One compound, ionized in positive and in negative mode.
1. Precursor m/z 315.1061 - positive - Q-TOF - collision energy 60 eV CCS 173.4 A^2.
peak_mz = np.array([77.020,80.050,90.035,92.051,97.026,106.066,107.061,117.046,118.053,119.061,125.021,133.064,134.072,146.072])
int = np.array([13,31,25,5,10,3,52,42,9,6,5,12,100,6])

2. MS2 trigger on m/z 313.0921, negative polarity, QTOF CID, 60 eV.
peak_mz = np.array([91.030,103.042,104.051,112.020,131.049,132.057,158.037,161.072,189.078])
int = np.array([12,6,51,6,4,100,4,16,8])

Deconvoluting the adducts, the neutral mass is 314.0988 from 315.1061 as [M+H]+; 314.0994 from 313.0921 as [M-H]-.
formula	C13H13F3N4O2
fragments	from the [M+H]+ precursor, 125.021 C4H4F3O+; 118.053 C7H6N2+; 97.026 C3H4F3+; 77.020 C3H3F2+
smiles	O=C(CCC(F)(F)F)NCC(=O)Nc1ccc2c[nH]nc2c1
